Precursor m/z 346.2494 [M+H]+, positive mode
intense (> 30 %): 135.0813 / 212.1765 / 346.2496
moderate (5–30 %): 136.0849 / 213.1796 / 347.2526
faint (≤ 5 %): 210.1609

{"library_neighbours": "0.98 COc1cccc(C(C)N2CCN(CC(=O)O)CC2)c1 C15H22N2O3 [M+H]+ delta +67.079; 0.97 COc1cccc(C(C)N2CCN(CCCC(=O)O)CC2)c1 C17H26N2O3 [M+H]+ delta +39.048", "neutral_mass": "345.2416", "formula": "C20H31N3O2", "fragments": "212.1765 C11H22N3O+; 135.0813 C9H11O+", "groups": "amide, methoxy, tertiary amine, benzene ring, piperidine, piperazine", "smiles": "COc1ccccc1C(C)N1CCN(C(=O)C2CCCN(C)C2)CC1", "instrument": "Bruker timsTOF Pro 2", "collision_energy": "20 eV", "ccs": "192.3"}
